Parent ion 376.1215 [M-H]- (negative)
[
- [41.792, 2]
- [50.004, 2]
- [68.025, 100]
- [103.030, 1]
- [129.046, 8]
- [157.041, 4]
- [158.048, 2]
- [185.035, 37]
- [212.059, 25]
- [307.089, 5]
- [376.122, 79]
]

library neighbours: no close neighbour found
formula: C20H16FN5O2
precursor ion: C20H15FN5O2-
fragments: 307.089 C18H12FN2O2-; 185.035 C10H5N2O2-; 157.041 C9H5N2O-; 129.046 C8H5N2-; 68.025 C2H2N3-
smiles: O=C(CCn1ccnn1)Nc1ccc(Oc2ccc(F)cc2)c2ccncc12
instrument: Orbitrap ID-X, MSn scans merged into one pseudo-MS2
collision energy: stepped or merged NCE 20/30/40/45/60
